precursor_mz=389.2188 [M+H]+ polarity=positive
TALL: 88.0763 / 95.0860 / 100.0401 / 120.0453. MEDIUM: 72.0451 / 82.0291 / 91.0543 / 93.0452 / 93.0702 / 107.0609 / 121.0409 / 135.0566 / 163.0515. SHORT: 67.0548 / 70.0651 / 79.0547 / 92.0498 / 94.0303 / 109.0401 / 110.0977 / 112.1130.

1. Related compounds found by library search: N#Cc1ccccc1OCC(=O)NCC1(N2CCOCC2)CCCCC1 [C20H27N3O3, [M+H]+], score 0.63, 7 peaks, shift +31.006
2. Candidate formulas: C19H36Cl2F2O (+1.0 ppm), C20H28N4O4 (+1.2 ppm), C14H34Cl2N6O2 (-1.3 ppm), C18H25FN8O (-5.2 ppm); 66 CHNOPSFCl formulas within 10 ppm
3. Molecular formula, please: C20H28N4O4
4. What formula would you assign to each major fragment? 95.0860 C7H11+, 88.0763 C4H10NO+, 82.0291 C4H4NO+
5. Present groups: amide, tertiary amine, morpholine, furan
6. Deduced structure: O=C(CCc1nc(-c2ccco2)no1)NCC1(N2CCOCC2)CCCCC1
7. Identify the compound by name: 3-[3-(furan-2-yl)-1,2,4-oxadiazol-5-yl]-N-{[1-(morpholin-4-yl)cyclohexyl]methyl}propanamide
8. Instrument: Bruker timsTOF Pro 2
9. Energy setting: 60 eV
10. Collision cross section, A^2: 184.1
